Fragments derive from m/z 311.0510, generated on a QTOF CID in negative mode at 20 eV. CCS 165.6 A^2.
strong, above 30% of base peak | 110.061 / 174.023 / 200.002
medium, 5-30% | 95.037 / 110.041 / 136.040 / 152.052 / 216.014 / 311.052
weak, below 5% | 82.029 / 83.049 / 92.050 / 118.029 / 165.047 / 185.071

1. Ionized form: [M-H]-
2. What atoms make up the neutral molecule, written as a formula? C13H13FN2O4S
3. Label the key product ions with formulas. 216.014 C8H7FNO3S-, 200.002 C7H6NO4S-, 174.023 C6H8NO3S-, 152.052 C8H7FNO-, 110.041 C6H5FN-, 95.037 C5H5NO-, 92.050 C6H6N-, 82.029 C4H4NO-
4. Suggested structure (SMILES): Cc1cc(CS(=O)(=O)CC(=O)Nc2ccccc2F)no1
